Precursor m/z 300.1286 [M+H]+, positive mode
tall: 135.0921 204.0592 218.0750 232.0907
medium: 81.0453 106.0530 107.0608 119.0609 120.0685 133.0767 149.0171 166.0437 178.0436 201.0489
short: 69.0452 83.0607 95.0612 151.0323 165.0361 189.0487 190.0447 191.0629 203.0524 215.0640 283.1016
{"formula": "C15H17N5S", "fragments": "232.0907 C12H14N3S+; 218.0750 C11H12N3S+; 204.0592 C10H10N3S+", "groups": "piperidine, thiophene, imidazole, pyrimidine", "smiles": "Cc1csc2ncnc(N3CCCCC3c3ncc[nH]3)c12", "instrument": "Bruker timsTOF Pro 2", "collision_energy": "40 eV"}
